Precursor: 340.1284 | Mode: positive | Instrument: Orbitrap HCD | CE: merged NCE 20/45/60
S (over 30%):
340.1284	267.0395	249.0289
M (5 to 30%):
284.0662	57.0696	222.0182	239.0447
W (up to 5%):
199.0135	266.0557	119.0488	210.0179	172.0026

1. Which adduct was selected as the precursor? [M+H]+
2. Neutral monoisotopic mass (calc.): 339.1217
3. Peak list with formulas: 284.0662 C12H12F2N3OS+; 267.0395 C12H9F2N2OS+; 249.0289 C12H7F2N2S+; 239.0447 C11H9F2N2S+; 222.0182 C11H6F2NS+; 57.0696 C4H9+
4. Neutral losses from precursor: C4H8 (butene) to 284.0662
5. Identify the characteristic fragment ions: 57.0696 = butyl cation
6. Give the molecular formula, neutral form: C16H19F2N3OS
7. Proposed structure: CC(C)(C)NC(=O)C1CCN(c2nc3c(F)cc(F)cc3s2)C1
8. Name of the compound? N-tert-butyl-1-(4,6-difluoro-1,3-benzothiazol-2-yl)pyrrolidine-3-carboxamide
